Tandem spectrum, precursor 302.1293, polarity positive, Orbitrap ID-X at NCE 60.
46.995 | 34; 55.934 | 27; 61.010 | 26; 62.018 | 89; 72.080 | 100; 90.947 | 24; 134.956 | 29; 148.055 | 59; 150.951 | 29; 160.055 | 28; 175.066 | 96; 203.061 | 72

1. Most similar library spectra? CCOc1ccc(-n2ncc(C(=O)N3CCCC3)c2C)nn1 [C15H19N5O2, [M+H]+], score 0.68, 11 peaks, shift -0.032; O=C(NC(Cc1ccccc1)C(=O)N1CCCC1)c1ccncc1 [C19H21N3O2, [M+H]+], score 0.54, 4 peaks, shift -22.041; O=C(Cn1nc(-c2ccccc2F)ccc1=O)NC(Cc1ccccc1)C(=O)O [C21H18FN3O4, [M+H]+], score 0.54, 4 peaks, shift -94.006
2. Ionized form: [M+H]+
3. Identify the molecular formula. C16H16FN3O2
4. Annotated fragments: 203.061 C11H8FN2O+; 175.066 C10H8FN2+; 72.080 C4H10N+
5. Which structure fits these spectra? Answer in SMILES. O=C(Cn1nc(-c2ccccc2F)ccc1=O)N1CCCC1
